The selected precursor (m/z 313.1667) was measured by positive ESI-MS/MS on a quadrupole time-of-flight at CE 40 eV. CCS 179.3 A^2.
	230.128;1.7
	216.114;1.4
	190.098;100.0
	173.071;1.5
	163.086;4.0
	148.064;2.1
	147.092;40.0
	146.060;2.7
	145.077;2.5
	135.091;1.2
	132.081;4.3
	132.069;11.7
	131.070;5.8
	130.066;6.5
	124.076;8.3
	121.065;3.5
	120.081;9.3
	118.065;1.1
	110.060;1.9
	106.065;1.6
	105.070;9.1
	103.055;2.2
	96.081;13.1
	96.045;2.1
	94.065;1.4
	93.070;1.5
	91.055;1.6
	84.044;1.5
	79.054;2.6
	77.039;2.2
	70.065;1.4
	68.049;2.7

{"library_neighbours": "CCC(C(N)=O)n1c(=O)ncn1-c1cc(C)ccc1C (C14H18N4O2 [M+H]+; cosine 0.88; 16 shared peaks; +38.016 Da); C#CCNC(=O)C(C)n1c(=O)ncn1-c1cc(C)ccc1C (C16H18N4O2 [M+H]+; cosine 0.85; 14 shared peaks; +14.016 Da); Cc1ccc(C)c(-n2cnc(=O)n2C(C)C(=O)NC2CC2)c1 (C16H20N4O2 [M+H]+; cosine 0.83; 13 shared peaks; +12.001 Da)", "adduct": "[M+H]+", "candidate_formulas": "C10H20N10S (+0.4 ppm), C17H20N4O2 (+2.6 ppm), C15H25N2O3P (-2.7 ppm), C14H24N4O2S (-8.2 ppm); 31 CHNOPSFCl formulas within 10 ppm", "formula": "C17H20N4O2", "precursor_ion": "C17H21N4O2+", "fragments": "190.098 C10H12N3O+; 124.076 C7H10NO+; 105.070 C8H9+; 96.081 C6H10N+", "name": "2-(1-cyclopropyl-2-oxopyrrolidin-3-yl)-1-(2,5-dimethylphenyl)-2,3-dihydro-1H-1,2,4-triazol-3-one", "smiles": "Cc1ccc(C)c(-n2cnc(=O)n2C2CCN(C3CC3)C2=O)c1"}
